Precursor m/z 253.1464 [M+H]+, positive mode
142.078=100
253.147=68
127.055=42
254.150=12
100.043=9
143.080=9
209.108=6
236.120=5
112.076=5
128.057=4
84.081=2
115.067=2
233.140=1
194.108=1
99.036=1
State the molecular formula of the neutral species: C12H17FN4O
Major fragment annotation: 236.120 C12H15FN3O+; 142.078 C6H9FN3+; 112.076 C6H10NO+
Rings/DBs: 6
Proposed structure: CCc1ncnc(NC2CCC(=O)NC2C)c1F
Name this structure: 5-[(6-ethyl-5-fluoropyrimidin-4-yl)amino]-6-methylpiperidin-2-one
MS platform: Bruker timsTOF Pro 2
Energy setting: 20/40/60 eV combined
Collision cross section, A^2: 162.1
